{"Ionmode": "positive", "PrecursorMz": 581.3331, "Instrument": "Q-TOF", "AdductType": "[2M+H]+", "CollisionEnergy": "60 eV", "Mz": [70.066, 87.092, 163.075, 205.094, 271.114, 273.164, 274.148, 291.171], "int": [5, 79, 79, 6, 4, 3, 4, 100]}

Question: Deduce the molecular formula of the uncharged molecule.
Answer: C16H22N2O3
Question: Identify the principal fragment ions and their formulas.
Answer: 291.171 C16H23N2O3+; 163.075 C10H11O2+; 87.092 C4H11N2+; 70.066 C4H8N+
Question: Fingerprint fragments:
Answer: 70.066 = pyrrolinium (proline/pyrrolidine immonium)
Question: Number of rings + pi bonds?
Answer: 7
Question: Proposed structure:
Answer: NC1CCN(C(=O)CCc2ccc3c(c2)OCCCO3)C1
